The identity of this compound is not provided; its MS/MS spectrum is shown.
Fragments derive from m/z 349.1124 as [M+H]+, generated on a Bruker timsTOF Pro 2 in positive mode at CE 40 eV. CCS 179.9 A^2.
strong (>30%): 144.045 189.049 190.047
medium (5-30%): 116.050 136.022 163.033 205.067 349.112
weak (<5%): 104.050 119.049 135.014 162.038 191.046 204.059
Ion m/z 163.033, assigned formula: C8H7N2S+. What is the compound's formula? C19H16N4OS. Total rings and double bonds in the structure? 14. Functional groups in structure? amide, nitrile, benzene ring, pyridine, thiazole. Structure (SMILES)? C(=O)(NC(C)c1nc(-c2cccnc2)cs1)c1cccc(CC#N)c1.
